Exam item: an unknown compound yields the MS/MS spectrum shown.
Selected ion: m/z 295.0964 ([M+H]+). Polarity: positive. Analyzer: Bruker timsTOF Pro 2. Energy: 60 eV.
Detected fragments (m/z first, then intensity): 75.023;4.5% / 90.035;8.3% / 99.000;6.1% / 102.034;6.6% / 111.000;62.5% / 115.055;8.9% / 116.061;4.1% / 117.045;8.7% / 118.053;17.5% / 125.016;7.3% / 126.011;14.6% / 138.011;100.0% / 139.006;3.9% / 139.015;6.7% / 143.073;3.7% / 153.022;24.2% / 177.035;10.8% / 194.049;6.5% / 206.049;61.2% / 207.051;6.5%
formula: C13H15ClN4O2
smiles: COCC(=O)NCCc1nc(-c2ccc(Cl)cc2)n[nH]1
